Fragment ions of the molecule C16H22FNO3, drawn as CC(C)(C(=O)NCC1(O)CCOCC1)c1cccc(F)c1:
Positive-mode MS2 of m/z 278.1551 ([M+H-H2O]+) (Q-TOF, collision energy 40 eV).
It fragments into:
abundant: 109.0451 [C7H6F+] 137.0766 [C9H10F+]. less abundant: 97.0649 [C6H9O+]. low abundance: 96.0808 [C6H10N+] 97.0452 [C6H6F+].
CCS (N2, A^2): 164.1
